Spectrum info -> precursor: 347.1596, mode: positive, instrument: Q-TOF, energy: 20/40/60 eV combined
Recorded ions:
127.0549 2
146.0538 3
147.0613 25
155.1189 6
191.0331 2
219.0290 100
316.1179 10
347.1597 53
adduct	[M+H]+
formula	C19H23FN2OS
groups	amide, secondary amine, benzene ring, piperidine, thiophene, aryl fluoride
smiles	CNCC1CCCN(C(=O)c2cc(-c3ccc(F)cc3)c(C)s2)C1
name	({1-[4-(4-fluorophenyl)-5-methylthiophene-2-carbonyl]piperidin-3-yl}methyl)(methyl)amine
